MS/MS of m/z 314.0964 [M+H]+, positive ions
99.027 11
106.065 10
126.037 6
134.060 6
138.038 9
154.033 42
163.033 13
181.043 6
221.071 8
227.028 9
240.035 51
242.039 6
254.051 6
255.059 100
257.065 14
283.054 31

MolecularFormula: C16H15N3O2S
Best-matching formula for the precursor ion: C16H16N3O2S+
Which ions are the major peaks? 283.054 C15H11N2O2S+; 255.059 C14H11N2OS+; 242.039 C12H8N3OS+; 240.035 C13H8N2OS+; 227.028 C12H7N2OS+; 163.033 C8H7N2S+; 134.060 C8H8NO+; 106.065 C7H8N+
Write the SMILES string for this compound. CCc1cc2c(Oc3cccc(C(=O)NC)c3)ncnc2s1
Which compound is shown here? 3-({6-ethylthieno[2,3-d]pyrimidin-4-yl}oxy)-N-methylbenzamide
Instrument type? Bruker timsTOF Pro 2
Which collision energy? 40 eV
Collision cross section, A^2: 175.3
